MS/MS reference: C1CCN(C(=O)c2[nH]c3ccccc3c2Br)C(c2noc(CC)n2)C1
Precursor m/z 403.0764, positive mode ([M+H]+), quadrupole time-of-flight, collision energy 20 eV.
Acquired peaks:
strong (>30%): 182.129 305.029
medium (5-30%): 84.082 208.108 221.956 403.078
weak (<5%): 152.083 225.103
